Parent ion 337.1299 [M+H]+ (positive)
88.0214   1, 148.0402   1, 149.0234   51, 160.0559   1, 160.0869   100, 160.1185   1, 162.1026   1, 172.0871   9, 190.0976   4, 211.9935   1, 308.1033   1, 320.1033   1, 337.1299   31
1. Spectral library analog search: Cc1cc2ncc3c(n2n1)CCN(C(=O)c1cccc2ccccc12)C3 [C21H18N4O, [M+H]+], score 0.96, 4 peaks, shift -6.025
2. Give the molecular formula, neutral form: C18H16N4O3
3. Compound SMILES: Cc1cc2ncc3c(n2n1)CCN(C(=O)c1ccc2c(c1)OCO2)C3
4. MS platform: Orbitrap ID-X
5. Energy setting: NCE 30
